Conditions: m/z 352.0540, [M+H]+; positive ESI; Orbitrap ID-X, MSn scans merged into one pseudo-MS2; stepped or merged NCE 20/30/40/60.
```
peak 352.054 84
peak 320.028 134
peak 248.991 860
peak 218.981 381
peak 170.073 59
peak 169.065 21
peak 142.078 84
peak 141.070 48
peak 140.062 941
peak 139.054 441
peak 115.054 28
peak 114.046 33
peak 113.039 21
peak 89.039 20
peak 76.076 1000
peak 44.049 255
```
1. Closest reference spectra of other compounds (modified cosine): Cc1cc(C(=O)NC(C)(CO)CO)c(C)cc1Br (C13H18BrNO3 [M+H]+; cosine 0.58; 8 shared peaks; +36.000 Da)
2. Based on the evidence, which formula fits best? C16H18BrNO3
3. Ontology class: Benzenoids / Naphthalenes
4. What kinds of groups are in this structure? amide; methoxy; benzene ring; aryl bromide
5. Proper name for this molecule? 2-(6-bromo-2-methoxynaphthalen-1-yl)-N-(2-methoxyethyl)acetamide
6. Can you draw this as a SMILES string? COCCNC(=O)Cc1c(OC)ccc2cc(Br)ccc12
